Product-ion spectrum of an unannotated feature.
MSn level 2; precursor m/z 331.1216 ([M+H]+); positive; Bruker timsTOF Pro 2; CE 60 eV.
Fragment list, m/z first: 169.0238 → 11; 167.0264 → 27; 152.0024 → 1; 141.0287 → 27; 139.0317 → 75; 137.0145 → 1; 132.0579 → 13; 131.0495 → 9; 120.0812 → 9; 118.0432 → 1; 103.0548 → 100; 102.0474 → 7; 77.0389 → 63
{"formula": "C18H19ClN2O2", "rdbe": "10", "smiles": "CNC(=O)c1ccc(CNCc2cc(Cl)cc3c2OCC3)cc1"}
